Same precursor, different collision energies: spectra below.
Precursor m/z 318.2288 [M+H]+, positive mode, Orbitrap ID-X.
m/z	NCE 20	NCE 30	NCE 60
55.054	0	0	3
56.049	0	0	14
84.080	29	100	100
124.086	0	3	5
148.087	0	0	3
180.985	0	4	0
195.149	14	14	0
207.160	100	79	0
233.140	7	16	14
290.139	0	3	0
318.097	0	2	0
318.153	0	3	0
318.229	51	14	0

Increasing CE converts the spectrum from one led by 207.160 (C11H19N4+) to one led by 84.080 (C5H10N+).
{"formula": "C17H27N5O", "smiles": "Cc1cnc(N(C)C2CCCN(C(=O)NC3CCCC3)C2)nc1"}
